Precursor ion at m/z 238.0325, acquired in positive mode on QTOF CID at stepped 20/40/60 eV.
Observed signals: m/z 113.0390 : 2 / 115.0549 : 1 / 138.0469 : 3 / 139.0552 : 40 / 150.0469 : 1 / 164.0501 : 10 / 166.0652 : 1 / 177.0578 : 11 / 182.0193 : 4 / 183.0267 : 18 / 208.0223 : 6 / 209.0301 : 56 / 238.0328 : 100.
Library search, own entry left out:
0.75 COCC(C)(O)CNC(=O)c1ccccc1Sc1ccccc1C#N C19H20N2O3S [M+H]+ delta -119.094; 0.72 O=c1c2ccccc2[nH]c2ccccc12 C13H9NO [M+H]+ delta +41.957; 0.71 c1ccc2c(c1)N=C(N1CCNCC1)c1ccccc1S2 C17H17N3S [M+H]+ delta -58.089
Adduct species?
[M+H-H2O]+
State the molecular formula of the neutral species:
C14H9NO2S
Can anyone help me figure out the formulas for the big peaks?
209.0301 C13H7NS+; 208.0223 C13H6NS+; 183.0267 C12H7S+; 182.0193 C12H6S+
What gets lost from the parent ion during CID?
CH2O (formaldehyde) to 208.0223
Groups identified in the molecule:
carboxylic acid, nitrile, benzene ring
Structure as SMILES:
c1cccc(Sc2ccccc2C(=O)O)c1C#N
